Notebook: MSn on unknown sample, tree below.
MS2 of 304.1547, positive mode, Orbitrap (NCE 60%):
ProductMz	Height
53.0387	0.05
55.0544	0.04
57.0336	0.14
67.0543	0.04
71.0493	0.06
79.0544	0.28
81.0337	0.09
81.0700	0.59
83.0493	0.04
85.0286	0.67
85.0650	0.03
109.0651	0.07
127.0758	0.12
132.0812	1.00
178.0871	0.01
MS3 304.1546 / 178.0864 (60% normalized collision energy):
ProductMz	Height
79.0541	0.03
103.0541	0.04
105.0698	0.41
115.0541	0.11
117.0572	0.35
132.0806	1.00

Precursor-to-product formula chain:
C17H22NO4+, minus C7H10O2 gives C10H12NO2+
Question: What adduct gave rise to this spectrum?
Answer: [M+H]+
Question: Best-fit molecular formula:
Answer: C17H21NO4
Question: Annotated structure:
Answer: O=C(O)C1c2ccccc2CCN1C(=O)CCC1CCCO1
